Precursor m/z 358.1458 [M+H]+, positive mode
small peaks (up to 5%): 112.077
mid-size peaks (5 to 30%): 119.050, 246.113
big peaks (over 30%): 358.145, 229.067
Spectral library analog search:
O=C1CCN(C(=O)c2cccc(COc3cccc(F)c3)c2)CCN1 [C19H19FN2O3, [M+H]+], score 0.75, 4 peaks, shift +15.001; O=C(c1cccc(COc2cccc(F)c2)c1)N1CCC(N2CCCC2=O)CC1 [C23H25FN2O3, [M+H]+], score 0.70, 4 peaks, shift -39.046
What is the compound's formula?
C20H20FNO4
What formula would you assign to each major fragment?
229.067 C14H10FO2+; 112.077 C6H10NO+
Q: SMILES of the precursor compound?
O=C(O)C1CCN(C(=O)c2cccc(COc3cccc(F)c3)c2)CC1
MS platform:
Bruker timsTOF Pro 2
Collision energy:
20 eV
CCS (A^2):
183.1
